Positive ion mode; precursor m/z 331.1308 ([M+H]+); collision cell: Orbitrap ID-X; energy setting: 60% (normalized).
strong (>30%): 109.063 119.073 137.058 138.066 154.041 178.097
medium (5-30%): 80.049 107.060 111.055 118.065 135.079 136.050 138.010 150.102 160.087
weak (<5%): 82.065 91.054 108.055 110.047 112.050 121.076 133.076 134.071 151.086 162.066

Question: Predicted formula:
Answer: C17H19ClN4O
Question: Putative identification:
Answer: 3-[4-(2-chlorophenyl)piperazin-1-yl]-1-cyclopropyl-1,2-dihydropyrazin-2-one
Question: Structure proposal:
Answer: O=c1c(N2CCN(c3ccccc3Cl)CC2)nccn1C1CC1
